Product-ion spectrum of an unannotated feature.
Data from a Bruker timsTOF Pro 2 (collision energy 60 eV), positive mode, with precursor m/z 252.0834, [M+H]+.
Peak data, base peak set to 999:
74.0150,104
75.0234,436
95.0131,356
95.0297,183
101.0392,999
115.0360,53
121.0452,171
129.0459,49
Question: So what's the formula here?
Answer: C13H11F2NO2
Question: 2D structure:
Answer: CC(NC(=O)c1ccco1)c1ccc(F)cc1F
